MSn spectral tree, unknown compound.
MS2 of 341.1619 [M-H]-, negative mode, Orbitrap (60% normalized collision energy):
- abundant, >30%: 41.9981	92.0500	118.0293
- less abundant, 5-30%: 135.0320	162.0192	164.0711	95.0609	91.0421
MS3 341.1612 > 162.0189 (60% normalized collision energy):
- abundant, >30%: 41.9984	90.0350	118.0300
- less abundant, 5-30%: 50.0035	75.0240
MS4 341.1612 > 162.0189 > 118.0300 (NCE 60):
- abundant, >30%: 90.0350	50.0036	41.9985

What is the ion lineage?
C18H21N4O3- -(C10H17N3)-> C8H4NO3- -(CO2)-> C7H4NO-
- Composition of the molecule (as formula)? C18H22N4O3
- SMILES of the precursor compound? C1CC(c2cnn(C)c2)CN1C(=O)Nc1ccc(C(=O)OCC)cc1
